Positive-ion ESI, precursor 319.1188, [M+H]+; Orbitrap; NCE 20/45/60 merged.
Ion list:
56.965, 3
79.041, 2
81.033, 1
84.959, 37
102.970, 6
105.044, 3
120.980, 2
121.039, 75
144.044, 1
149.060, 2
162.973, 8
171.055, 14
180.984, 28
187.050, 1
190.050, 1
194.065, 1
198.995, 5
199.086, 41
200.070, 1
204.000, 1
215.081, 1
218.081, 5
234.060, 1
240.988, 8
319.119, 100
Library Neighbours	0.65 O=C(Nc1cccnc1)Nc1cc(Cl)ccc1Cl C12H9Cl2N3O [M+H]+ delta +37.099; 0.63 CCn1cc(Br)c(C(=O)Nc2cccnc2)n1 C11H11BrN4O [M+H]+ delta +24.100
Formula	C18H14N4O2
Smiles	CCn1cc(-c2nc(-c3ccncc3)no2)c(=O)c2ccccc21
